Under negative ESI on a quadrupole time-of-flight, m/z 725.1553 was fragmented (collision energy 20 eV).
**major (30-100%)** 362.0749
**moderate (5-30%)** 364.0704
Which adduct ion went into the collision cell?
[2M-H]-
Elemental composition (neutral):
C14H19ClFN3O3S
What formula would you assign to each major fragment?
362.0749 C14H18ClFN3O3S-
